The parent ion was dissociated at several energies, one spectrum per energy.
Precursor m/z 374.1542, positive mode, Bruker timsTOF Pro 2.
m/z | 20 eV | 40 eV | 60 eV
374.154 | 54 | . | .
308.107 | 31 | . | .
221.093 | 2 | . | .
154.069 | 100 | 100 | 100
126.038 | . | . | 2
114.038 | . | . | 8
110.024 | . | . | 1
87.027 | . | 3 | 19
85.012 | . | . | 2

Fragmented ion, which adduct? [M+H]+
Elemental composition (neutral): C19H23N3O3S
Write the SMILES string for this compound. Cc1nc(C(C)(C)NC(=O)CN2C(=O)C3C4C=CC(C4)C3C2=O)sc1C
